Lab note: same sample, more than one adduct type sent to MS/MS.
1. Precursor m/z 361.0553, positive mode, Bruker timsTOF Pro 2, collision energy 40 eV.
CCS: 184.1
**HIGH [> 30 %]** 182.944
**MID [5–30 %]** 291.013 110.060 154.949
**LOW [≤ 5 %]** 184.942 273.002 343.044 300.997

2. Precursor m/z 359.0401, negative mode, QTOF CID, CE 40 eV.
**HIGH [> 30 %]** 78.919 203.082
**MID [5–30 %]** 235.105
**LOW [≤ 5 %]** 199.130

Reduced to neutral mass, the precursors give 360.0480 from 361.0553 as [M+H]+, 360.0474 from 359.0401 as [M-H]-.
formula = C17H17BrN2O2
fragments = from the [M-H]- precursor, 203.082 C11H11N2O2-; 78.919 Br-
smiles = CC(C)C(=O)Nc1cccc(NC(=O)c2ccccc2Br)c1
name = 2-bromo-N-[3-(2-methylpropanamido)phenyl]benzamide
